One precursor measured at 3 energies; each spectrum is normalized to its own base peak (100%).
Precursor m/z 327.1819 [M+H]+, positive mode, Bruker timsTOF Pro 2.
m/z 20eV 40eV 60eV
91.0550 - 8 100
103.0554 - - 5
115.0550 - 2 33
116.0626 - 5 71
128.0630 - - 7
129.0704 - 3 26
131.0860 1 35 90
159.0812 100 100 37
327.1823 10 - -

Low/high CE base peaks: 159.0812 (C11H11O+) / 91.0550 (C7H7+).
MolecularFormula: C18H22N4O2
Can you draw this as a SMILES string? Cc1ccc(C(=O)N2CCOCC2c2ncnn2C)c2c1CCC2
